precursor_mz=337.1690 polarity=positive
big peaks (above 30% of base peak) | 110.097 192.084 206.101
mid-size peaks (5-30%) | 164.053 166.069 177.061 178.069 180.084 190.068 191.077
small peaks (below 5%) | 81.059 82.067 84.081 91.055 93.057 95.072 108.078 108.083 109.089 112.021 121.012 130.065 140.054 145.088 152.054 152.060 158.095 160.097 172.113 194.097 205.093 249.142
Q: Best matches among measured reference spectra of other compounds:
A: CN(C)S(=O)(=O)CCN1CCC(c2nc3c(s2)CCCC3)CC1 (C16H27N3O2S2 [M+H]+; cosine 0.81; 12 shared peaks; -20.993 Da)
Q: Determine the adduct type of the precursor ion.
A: [M+H]+
Q: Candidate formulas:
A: C16H24N4O2S (-0.8 ppm), C8H20F4N8O2 (-8.4 ppm), C9H24F3N6O2P (-9.9 ppm); 43 CHNOPSFCl formulas within 10 ppm
Q: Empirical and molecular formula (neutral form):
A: C16H24N4O2S
Q: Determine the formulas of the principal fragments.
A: 206.101 C12H16NS+, 192.084 C11H14NS+, 178.069 C10H12NS+, 164.053 C9H10NS+, 110.097 C7H12N+
Q: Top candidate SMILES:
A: CC(C(=O)NC(N)=O)N1CCC(c2nc3c(s2)CCCC3)CC1
Q: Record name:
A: {2-[4-(4,5,6,7-tetrahydro-1,3-benzothiazol-2-yl)piperidin-1-yl]propanoyl}urea
Q: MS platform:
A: Bruker timsTOF Pro 2
Q: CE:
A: 60 eV
Q: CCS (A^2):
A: 267.8
